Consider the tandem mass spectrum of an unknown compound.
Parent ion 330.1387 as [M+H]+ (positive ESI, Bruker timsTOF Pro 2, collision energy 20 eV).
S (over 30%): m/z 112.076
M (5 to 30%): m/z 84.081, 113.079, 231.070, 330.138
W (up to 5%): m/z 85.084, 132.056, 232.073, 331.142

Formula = C16H19N5OS
Groups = lactam; thioether; pyridine
Smiles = C=CCn1c(SCN2CCCCC2=O)nnc1-c1cccnc1
